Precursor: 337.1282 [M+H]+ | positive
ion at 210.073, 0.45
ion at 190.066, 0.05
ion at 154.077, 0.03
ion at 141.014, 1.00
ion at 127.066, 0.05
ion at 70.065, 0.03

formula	C16H15F3N4O
fragments	210.073 C11H10F2NO+, 190.066 C11H9FNO+, 141.014 C7H3F2O+, 70.065 C4H8N+
smiles	Cc1ncnc(N2CCN(C(=O)c3c(F)cccc3F)CC2)c1F
instrument	Orbitrap ID-X
collision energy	NCE 60%
